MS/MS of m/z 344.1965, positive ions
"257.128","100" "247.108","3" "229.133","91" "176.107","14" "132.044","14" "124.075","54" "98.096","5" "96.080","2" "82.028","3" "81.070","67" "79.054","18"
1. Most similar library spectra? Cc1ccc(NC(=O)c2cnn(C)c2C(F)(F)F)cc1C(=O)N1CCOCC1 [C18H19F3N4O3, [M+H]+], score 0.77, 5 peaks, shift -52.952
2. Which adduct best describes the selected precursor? [M+H]+
3. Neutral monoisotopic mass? 343.1896
4. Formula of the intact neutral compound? C19H25N3O3
5. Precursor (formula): C19H26N3O3+
6. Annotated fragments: 257.128 C15H17N2O2+, 229.133 C14H17N2O+, 124.075 C7H10NO+, 81.070 C6H9+, 79.054 C6H7+
7. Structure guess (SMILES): O=C(C(NC(=O)N1CCCC2CC21)c1ccccc1)N1CCOCC1
8. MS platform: Orbitrap ID-X
9. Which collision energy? NCE 15/20/60 merged
